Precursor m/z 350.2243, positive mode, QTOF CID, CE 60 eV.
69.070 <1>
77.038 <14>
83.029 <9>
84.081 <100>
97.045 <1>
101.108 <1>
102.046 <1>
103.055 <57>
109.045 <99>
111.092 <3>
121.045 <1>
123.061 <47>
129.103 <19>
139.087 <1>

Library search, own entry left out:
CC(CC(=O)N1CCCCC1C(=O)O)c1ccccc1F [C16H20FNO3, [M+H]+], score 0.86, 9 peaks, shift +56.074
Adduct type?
[M+H]+
Which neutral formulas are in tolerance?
C19H28FN3O2 (+1.3 ppm), C17H33FNO3P (-3.4 ppm), C17H36NO2PS (-9.8 ppm); 21 CHNOPSFCl formulas within 10 ppm
Suggest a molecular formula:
C19H28FN3O2
Annotate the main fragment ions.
123.061 C8H8F+, 109.045 C7H6F+, 84.081 C5H10N+
RDBE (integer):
7
Can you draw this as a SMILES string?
CC(C)(C)C(NCC(=O)NC1CCCCNC1=O)c1cccc(F)c1
